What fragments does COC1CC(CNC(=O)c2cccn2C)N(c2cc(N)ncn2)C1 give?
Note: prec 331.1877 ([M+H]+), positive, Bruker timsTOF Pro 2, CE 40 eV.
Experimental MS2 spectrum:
(80.0496, 6) C5H6N+
(108.0452, 100) C6H6NO+
(135.0649, 10) C6H7N4+
(137.0471, 2)
(148.0874, 4) C8H10N3+
(167.0928, 4) C7H11N4O+
(173.0834, 3) C9H9N4+
(175.0985, 18) C9H11N4+
(180.1140, 5) C9H14N3O+
(207.1247, 18) C10H15N4O+
(218.1041, 10) C10H12N5O+
(250.1306, 19) C11H16N5O2+
